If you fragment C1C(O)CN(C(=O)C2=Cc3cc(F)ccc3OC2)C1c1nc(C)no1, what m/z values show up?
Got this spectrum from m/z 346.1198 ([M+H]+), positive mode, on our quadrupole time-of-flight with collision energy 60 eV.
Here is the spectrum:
DOMINANT (> 30 %)	149.0407,133.0459,101.0393
INTERMEDIATE (5–30 %)	121.0451,177.0356
MINOR (≤ 5 %)	75.0238,95.0298,107.0303,123.0257,83.0301
CCS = 180.7
